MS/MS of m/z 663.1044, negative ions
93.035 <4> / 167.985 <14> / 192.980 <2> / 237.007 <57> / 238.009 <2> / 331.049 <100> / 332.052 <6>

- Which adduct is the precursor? [2M-H]-
- Neutral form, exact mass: 332.0555
- MolecularFormula: C12H11F3N4O2S
- Which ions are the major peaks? 167.985 C3HF3N3S-; 93.035 C6H5O-
- rdbe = 8
- Key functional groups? urea; benzene ring; trifluoromethyl
- Which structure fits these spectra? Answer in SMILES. O=C(NCCOc1ccccc1)Nc1nnc(C(F)(F)F)s1
- MS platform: Bruker timsTOF Pro 2
- Collision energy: 20/40/60 eV combined
- Collision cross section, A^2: 242.2
